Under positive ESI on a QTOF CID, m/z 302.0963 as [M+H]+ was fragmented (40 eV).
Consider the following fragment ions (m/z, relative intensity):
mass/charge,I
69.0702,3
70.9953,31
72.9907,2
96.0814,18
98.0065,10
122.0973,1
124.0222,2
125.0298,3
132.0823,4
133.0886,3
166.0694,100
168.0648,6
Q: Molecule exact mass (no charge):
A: 301.0885
Q: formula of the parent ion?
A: C15H16N3O2S+
Q: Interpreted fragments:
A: 166.0694 C9H12NS+, 98.0065 C4H4NS+, 69.0702 C5H9+
Q: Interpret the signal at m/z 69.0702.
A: C5H9+
Q: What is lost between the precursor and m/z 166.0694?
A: C6H4N2O2
Q: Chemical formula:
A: C15H15N3O2S
Q: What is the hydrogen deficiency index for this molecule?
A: 10
Q: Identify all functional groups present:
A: pyridine; thiazole
Q: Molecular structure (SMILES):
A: O=c1oc2cccnc2n1Cc1csc(C2CCCC2)n1
